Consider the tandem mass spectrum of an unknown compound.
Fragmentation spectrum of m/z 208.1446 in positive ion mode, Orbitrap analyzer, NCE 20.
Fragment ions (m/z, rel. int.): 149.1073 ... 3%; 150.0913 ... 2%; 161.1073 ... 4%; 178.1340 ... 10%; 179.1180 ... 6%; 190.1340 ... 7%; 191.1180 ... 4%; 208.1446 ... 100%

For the [M+H]+ case the neutral comes to 208.1446 - 1.0073 = 207.1373 Da.
5 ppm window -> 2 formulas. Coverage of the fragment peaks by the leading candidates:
C11H17N3O +0.8 ppm, 100%
C8H18FN3O2 -4.7 ppm, 0%
m/z 161.1073 is explained by C11H17N3O as C10H13N2+; no subformula of C8H18FN3O2 matches it.
Chosen: C11H17N3O. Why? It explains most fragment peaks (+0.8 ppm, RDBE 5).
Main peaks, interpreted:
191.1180 C11H15N2O+, loss of ammonia (H3N)
190.1340 C11H16N3+, loss of water (H2O)
179.1180 C10H15N2O+, loss of CH3N
178.1340 C10H16N3+, loss of formaldehyde (CH2O)
161.1073 C10H13N2+, loss of CH5NO
149.1073 C9H13N2+, loss of C2H5NO
Annotation: Cn1cnc2c1CCNC21CCOCC1, C11H17N3O
